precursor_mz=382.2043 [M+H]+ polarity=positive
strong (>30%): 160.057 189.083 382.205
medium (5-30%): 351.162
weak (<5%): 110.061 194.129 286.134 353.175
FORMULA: C21H24FN5O
FRAGMENTS: 351.162 C20H20FN4O+; 189.083 C11H10FN2+; 160.057 C10H7FN+
SMILES: Cc1c(C2C(CNCc3ccc(F)c4cccnc34)CC(=O)N2C)cnn1C
INSTRUMENT: Bruker timsTOF Pro 2
COLLISION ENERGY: 20 eV
CCS: 191.2
